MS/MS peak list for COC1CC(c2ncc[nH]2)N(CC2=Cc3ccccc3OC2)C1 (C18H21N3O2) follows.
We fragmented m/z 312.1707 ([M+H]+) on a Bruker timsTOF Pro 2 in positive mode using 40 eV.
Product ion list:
strong (>30%): 145.0652 [C10H9O+]
medium (5-30%): 115.0545 [C9H7+] 117.0700 [C9H9+]
weak (<5%): 91.0546 [C7H7+] 127.0545 [C10H7+]
Ion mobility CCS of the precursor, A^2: 171.2
